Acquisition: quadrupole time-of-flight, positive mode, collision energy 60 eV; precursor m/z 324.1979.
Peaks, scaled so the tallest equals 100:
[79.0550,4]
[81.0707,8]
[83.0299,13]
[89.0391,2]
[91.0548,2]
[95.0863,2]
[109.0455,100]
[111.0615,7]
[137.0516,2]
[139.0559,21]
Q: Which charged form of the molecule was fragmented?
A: [M+H]+
Q: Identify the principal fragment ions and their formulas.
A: 139.0559 C8H8FO+; 111.0615 C7H8F+; 109.0455 C7H6F+; 83.0299 C5H4F+; 81.0707 C6H9+
Q: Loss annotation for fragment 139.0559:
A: C10H19NO2
Q: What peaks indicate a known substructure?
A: 109.0455 = fluorobenzyl
Q: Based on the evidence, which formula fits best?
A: C18H26FNO3
Q: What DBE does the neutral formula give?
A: 6
Q: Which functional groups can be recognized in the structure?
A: amide, methoxy, benzene ring, aryl fluoride
Q: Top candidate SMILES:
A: COc1ccc(F)cc1CC(=O)NCC1CCCOC1C(C)C
